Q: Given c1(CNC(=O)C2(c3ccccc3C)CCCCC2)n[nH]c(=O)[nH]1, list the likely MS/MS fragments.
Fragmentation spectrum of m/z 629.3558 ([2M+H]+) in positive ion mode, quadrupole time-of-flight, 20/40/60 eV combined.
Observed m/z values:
Dominant (above 30% of base peak) | 105.0707 [C8H9+] 173.1333 [C13H17+] 315.1819 [C17H23N4O2+]
Intermediate (5-30%) | 115.0624 [C3H7N4O+]
Ion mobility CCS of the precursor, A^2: 256.6
